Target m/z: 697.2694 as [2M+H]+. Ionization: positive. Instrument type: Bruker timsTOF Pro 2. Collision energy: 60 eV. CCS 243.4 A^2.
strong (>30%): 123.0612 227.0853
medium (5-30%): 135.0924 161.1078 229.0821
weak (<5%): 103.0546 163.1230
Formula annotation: C18H21FN2O2S. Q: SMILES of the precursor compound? Cc1ccc(NC(C)c2ccccc2F)cc1N1CCCS1(=O)=O.
